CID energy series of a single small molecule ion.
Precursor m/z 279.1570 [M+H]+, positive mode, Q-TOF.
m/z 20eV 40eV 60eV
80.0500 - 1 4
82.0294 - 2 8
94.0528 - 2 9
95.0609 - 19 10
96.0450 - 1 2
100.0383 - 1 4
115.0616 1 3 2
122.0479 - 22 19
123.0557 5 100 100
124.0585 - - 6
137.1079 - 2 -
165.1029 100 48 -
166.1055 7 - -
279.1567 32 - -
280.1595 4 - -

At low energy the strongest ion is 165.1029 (C9H13N2O+), but at high energy 123.0557 (C6H7N2O+) outgrows it.
- Assign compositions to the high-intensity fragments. 165.1029 C9H13N2O+; 123.0557 C6H7N2O+; 95.0609 C5H7N2+
- What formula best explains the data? C12H18N6O2
- Identify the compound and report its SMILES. CCCn1nc(C)c(C(=O)Nc2n[nH]c(OC)n2)c1C
